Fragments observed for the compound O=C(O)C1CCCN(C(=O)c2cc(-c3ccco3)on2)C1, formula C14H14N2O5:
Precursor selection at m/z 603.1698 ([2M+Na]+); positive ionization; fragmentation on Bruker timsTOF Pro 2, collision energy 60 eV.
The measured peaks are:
intense (>30%): 313.080. moderate (5-30%): 84.081 / 128.070 / 134.058.
CCS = 238.7
